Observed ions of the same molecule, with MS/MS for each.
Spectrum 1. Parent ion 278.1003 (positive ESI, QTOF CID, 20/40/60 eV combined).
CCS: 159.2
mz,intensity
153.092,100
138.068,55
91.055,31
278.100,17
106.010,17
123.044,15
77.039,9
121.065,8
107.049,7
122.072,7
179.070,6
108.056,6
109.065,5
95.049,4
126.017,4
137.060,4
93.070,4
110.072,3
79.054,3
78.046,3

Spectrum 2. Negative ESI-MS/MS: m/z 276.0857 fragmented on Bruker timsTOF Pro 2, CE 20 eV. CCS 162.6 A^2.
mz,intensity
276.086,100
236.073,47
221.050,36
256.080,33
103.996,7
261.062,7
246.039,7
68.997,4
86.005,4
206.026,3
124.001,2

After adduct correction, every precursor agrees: 277.0930 from 278.1003 as [M+H]+, 277.0930 from 276.0857 as [M-H]-.
{"formula": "C12H14F3NO3", "fragments": "from the [M+H]+ precursor, 153.092 C9H13O2+, 138.068 C8H10O2+, 106.010 C3H2F2NO+, 91.055 C7H7+, 77.039 C6H5+", "smiles": "COc1cc(C(=O)NCC(F)(F)F)cc(OC)c1C"}
